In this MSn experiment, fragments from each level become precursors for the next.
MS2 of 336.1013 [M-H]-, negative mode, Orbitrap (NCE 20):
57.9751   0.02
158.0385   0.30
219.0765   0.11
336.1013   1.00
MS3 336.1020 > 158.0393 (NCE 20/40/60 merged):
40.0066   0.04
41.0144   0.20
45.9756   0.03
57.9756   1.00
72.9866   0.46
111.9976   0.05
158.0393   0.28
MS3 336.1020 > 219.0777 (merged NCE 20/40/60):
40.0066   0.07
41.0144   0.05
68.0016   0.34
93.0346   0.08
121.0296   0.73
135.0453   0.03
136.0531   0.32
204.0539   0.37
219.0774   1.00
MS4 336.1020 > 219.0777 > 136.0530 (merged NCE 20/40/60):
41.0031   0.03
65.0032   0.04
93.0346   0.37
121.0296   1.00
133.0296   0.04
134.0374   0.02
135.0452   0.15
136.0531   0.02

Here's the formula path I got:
C15H18N3O4S- -(C10H10O3)-> C5H8N3OS-
What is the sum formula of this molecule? C15H19N3O4S
Enter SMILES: CCOCc1nnc(NC(=O)Cc2ccc(OC)c(OC)c2)s1
So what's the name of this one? 2-(3,4-dimethoxyphenyl)-N-[5-(ethoxymethyl)-1,3,4-thiadiazol-2-yl]acetamide
